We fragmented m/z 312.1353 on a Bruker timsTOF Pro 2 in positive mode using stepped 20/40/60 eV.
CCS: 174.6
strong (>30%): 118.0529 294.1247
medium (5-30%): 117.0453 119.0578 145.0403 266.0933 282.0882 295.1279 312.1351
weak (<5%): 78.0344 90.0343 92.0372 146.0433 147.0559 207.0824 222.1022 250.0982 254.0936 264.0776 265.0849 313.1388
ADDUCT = [M+H]+
FORMULA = C17H17N3O3
SMILES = n1ccn2ccc(C(=O)Nc3ccc(OCC)c(CO)c3)cc12
